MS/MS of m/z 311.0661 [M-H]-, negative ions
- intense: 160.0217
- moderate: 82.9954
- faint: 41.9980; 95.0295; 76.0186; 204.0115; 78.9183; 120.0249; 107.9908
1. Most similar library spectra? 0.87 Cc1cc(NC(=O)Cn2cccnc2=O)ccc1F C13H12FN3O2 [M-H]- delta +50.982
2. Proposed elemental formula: C17H13FN2OS
3. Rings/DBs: 12
4. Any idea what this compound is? N-[(4-FLUOROPHENYL)METHYL]-6-(THIOPHEN-3-YL)PYRIDINE-3-CARBOXAMIDE
5. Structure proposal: O=C(NCc1ccc(F)cc1)c1ccc(-c2ccsc2)nc1
6. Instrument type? Orbitrap ID-X
7. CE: 60% (normalized)
